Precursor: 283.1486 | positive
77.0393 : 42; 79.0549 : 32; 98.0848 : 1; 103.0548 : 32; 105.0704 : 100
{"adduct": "[M+H]+", "formula": "C14H22N2O2S", "fragments": "105.0704 C8H9+; 103.0548 C8H7+; 79.0549 C6H7+; 77.0393 C6H5+", "smiles": "Cc1ccccc1CN1CCCN(S(C)(=O)=O)CC1", "instrument": "Bruker timsTOF Pro 2", "collision_energy": "60 eV"}
